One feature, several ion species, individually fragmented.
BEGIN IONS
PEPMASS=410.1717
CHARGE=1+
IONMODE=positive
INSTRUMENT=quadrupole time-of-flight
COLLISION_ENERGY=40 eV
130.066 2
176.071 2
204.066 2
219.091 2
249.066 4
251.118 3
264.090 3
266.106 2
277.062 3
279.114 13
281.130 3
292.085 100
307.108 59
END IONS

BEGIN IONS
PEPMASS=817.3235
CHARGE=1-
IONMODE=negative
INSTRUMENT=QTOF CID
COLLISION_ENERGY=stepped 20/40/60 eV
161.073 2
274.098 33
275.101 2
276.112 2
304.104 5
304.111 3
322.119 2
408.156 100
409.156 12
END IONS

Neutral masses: 409.1644 from 410.1717 as [M+H]+, 409.1654 from 817.3235 as [2M-H]-.
- Assigned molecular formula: C22H23N3O5
- Label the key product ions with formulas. from the [M+H]+ precursor, 307.108 C18H15N2O3+; 281.130 C17H17N2O2+; 279.114 C17H15N2O2+; 251.118 C16H15N2O+
- Structural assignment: COc1ccc(-c2nn(-c3ccccc3)cc2C(=O)N(C)CCC(=O)O)c(OC)c1
- Common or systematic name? 3-{1-[3-(2,4-dimethoxyphenyl)-1-phenyl-1H-pyrazol-4-yl]-N-methylformamido}propanoic acid
